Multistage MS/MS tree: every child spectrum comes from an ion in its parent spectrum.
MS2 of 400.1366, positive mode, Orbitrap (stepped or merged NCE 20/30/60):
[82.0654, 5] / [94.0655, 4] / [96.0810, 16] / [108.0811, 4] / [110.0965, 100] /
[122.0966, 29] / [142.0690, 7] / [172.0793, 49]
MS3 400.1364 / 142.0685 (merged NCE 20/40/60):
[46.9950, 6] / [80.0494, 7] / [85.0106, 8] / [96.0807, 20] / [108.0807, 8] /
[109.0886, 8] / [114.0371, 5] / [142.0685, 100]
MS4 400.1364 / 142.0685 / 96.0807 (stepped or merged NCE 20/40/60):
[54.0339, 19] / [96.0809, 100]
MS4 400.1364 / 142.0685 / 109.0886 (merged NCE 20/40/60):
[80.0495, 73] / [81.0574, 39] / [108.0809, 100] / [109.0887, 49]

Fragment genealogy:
C17H26N3O4S2+, minus C10H14N2O4S gives C7H12NS+, minus CH2S gives C6H10N+
C17H26N3O4S2+, minus C10H14N2O4S gives C7H12NS+, minus HS gives C7H11N+
1. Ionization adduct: [M+H]+
2. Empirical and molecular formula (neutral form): C17H25N3O4S2
3. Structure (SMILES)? CCNS(=O)(=O)c1ccc(C(=O)N=S2(=O)CCCC3(CCCN3)C2)cc1
